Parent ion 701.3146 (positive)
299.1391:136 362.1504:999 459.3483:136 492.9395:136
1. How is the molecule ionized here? [2M+Na]+
2. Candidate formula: C16H25N3O3S
3. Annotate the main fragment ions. 362.1504 C16H25N3NaO3S+
4. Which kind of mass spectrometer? Bruker timsTOF Pro 2
5. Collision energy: 20 eV
6. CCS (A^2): 237.8
